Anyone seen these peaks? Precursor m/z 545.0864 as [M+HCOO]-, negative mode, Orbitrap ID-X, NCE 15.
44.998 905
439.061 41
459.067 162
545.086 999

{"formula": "C21H20ClF3N4O3S", "fragments": "439.061 C19H15ClF3N4OS-", "smiles": "c12cnccc1n(CC(F)(F)F)c(=O)n2Cc1cc2cc(Cl)ccc2n1CCCS(C)(=O)=O", "name": "Rilematovir"}
